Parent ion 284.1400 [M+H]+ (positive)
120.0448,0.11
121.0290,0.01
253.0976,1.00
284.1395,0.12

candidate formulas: C11H20F3N3S (-1.0 ppm), C8H19ClFN7O (+1.3 ppm), C16H17N3O2 (+2.3 ppm), C13H21N3O2S (-9.6 ppm); 20 CHNOPSFCl formulas within 10 ppm
formula: C16H17N3O2
neutral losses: CH5N (methylamine) to 253.0976
smiles: CNC(=O)c1ccc(NC(=O)CCc2cccnc2)cc1
instrument: Bruker timsTOF Pro 2
collision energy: 20 eV
ccs: 161.2
